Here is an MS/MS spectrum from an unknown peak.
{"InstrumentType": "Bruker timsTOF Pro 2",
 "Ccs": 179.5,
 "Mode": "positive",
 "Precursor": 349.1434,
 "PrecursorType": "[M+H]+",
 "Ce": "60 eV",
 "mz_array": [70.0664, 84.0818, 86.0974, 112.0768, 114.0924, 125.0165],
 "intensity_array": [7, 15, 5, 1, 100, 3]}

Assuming [M+H]+, what neutral mass results? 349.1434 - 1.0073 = 348.1361 Da.
We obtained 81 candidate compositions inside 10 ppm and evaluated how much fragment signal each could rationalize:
C12H18F2N6O4 +1.0 ppm, 100%
C14H24N2O6S +1.8 ppm, 100%
C15H20N6O2S -2.1 ppm, 100%
C9H19F3N6O5 -2.2 ppm, 100%
C17H21ClN4O2 +2.4 ppm, 100%
In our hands C17H21ClN4O2 and C12H18F2N6O4 covered the product ions equally; we went with C17H21ClN4O2 (+2.4 ppm, RDBE 9).
So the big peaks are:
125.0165 C7H6Cl+, loss of C10H16N4O2; chlorobenzyl
114.0924 C6H12NO+, loss of C11H10ClN3O
86.0974 C5H12N+, loss of C12H10ClN3O2
84.0818 C5H10N+, loss of C12H12ClN3O2
70.0664 C4H8N+, loss of C13H14ClN3O2
Bond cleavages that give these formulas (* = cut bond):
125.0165 *Cc1ccccc1Cl
114.0924 *CCN1CCOCC1
Identified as O=C(Cc1ccccc1Cl)Nc1ccn(CCN2CCOCC2)n1 (molecular formula C17H21ClN4O2).
